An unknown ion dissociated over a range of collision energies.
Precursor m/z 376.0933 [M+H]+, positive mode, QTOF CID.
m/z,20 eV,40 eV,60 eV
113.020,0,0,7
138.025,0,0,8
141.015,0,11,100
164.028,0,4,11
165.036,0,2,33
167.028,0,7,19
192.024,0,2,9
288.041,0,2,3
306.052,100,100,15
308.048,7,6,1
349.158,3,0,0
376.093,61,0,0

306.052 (C14H10F2N3OS+) is most intense at low collision energy but is overtaken by 141.015 (C7H3F2O+) at high collision energy.
1. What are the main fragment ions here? 306.052 C14H10F2N3OS+; 141.015 C7H3F2O+
2. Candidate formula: C18H15F2N3O2S
3. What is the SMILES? CCCC(=O)Nc1nc2ccc(NC(=O)c3c(F)cccc3F)cc2s1
